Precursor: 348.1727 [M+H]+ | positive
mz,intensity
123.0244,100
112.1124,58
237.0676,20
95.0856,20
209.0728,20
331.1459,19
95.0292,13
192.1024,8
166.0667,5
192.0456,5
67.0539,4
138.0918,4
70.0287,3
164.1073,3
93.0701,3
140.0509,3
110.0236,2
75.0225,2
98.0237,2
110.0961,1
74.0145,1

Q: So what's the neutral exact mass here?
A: 347.1645
Q: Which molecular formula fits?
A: C18H22FN3O3
Q: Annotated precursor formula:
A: C18H23FN3O3+
Q: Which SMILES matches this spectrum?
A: NC(=O)CC(NC(=O)c1ccccc1F)C(=O)N1CCCC2(CC2)C1
Q: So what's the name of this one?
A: 4-{5-azaspiro[2.5]octan-5-yl}-3-[(2-fluorophenyl)formamido]-4-oxobutanamide
Q: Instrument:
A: Bruker timsTOF Pro 2
Q: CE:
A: 20/40/60 eV combined
Q: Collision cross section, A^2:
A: 180.8
